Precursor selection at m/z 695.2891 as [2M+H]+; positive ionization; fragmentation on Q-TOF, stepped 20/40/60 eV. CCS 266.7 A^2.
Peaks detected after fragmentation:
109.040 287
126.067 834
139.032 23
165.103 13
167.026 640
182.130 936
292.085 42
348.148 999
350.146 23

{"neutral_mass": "347.1401", "fragments": "348.148 C18H23ClN3O2+; 292.085 C14H15ClN3O2+; 182.130 C9H16N3O+; 167.026 C9H8ClO+; 126.067 C5H8N3O+; 109.040 C5H5N2O+", "formula": "C18H22ClN3O2", "groups": "amide; benzene ring; pyrazole; aryl chloride", "smiles": "Cc1cc(C(=O)NC2CCOc3c(Cl)cccc32)nn1C(C)(C)C", "name": "1-tert-butyl-N-(8-chloro-3,4-dihydro-2H-1-benzopyran-4-yl)-5-methyl-1H-pyrazole-3-carboxamide"}
